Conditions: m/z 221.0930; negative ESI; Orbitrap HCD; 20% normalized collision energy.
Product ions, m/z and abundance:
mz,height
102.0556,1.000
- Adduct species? [M-H]-
- Anyone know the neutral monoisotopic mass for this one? 222.1004
- What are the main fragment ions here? 102.0556 C4H8NO2-
- What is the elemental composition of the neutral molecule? C11H14N2O3
- How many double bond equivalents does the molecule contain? 6
- Structure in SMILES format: CC(C)(NC(=O)Nc1ccccc1)C(=O)O
- Can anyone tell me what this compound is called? 2-methyl-2-[(phenylcarbamoyl)amino]propanoic acid
